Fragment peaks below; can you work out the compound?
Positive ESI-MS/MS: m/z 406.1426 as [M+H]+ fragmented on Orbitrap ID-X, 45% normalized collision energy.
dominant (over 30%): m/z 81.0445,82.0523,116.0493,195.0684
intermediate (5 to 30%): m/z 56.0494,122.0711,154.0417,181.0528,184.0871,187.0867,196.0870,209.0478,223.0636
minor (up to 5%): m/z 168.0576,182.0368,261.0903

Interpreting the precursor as [M+H]+ gives M = 406.1426 - 1.0073, i.e. 405.1353 Da.
73 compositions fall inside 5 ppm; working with C22H20ClN5O (-0.8 ppm; RDBE 15).
Main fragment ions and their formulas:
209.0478 C10H10ClN2O+, loss of C12H11N3
196.0870 C12H10N3+, loss of C10H11ClN2O
195.0684 C10H12ClN2+, loss of C12H9N3O
184.0871 C11H10N3+, loss of C11H11ClN2O
181.0528 C9H10ClN2+, loss of C13H11N3O
122.0711 C6H8N3+, loss of C16H13ClN2O
116.0493 C8H6N+, loss of C14H15ClN4O
82.0523 C4H6N2+, loss of C18H15ClN3O
81.0445 C4H5N2+, loss of C18H16ClN3O
Everything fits N#Cc1ccc(Cn2cncc2CN2CCN(c3cccc(Cl)c3)C(=O)C2)cc1, a C22H20ClN5O molecule.
